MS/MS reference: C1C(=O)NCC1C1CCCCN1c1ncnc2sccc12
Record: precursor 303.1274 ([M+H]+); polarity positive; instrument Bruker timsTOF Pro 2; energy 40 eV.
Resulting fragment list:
LARGE [above 30% of base peak]:
152.0282 164.0284 190.0439 218.0753 303.1279
MEDIUM [5-30%]:
95.0855 135.0016 137.0171 152.1075 177.1028 178.0436 194.1287 241.0793 243.0956 259.0912 286.1009
